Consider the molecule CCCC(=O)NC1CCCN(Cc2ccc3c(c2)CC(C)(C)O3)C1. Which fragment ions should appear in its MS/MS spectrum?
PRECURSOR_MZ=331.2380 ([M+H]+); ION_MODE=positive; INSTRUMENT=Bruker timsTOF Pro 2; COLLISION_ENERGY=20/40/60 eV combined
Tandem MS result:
# Minor (0-5%)
143.086 [C11H11+] 133.066 [C9H9O+]
# Intermediate (5-30%)
119.050 [C8H7O+] 91.055 [C7H7+]
# Dominant (30-100%)
161.097 [C11H13O+]
